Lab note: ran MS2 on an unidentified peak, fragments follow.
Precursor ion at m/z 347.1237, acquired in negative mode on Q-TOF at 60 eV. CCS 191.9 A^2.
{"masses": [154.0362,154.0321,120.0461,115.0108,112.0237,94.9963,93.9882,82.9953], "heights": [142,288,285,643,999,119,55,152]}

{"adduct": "[M-H]-", "neutral_mass": "348.1308", "precursor_ion": "C18H20FN2O2S-", "fragments": "154.0321 C7H8NOS-; 94.9963 C5H3S-; 93.9882 C5H2S-; 82.9953 C4H3S-", "formula": "C18H21FN2O2S", "rdbe": "9", "groups": "amide, benzene ring, thiophene, aryl fluoride", "smiles": "CC(=O)NCc1ccc(C(=O)NCC(C)(C)c2ccc(F)cc2)s1"}
